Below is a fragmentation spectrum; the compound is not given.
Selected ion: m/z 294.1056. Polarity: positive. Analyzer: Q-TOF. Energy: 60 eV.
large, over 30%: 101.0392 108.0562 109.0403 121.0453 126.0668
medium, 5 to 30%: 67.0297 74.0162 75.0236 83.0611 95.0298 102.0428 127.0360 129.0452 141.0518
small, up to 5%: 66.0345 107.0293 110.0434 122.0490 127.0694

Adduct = [M+H]+
Formula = C14H13F2N3O2
Smiles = Cc1cc(NC(=O)CCc2cc(F)ccc2F)nc(=O)[nH]1
